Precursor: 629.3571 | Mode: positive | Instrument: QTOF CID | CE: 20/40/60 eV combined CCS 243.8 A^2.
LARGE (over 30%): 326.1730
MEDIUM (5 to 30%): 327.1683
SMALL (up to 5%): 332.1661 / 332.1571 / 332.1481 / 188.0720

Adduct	[2M+Na]+
Formula	C18H25NO3
Precursor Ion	C36H50N2NaO6+
Smiles	Cc1ccccc1CC(=O)N1CCOCC1C1CCCC1O
